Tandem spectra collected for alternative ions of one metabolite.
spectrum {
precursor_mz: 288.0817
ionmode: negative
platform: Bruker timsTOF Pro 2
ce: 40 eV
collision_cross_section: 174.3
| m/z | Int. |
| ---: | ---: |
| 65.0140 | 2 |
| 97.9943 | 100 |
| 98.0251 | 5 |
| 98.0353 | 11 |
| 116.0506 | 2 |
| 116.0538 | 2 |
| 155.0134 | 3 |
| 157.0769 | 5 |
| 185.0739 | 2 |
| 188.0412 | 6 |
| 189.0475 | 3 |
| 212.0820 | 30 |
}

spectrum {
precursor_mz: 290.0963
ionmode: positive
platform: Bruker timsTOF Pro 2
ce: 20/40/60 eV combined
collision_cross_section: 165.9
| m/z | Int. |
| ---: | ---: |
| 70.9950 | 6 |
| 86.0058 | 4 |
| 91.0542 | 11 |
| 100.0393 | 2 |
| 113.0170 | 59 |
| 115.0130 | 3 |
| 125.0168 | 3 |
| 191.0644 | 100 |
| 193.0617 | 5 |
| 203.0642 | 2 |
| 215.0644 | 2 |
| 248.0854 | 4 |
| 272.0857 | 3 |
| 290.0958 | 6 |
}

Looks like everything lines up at 289.0890 from 288.0817 as [M-H]-; 289.0890 from 290.0963 as [M+H]+ neutral.
Q: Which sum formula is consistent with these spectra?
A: C14H15N3O2S
Q: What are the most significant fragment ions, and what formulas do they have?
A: from the [M+H]+ precursor, 248.0854 C12H14N3OS+; 191.0644 C10H11N2S+; 113.0170 C4H5N2S+; 91.0542 C7H7+; 86.0058 C3H4NS+
Q: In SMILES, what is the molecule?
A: CC(=O)NCC(=O)Nc1nc(Cc2ccccc2)cs1
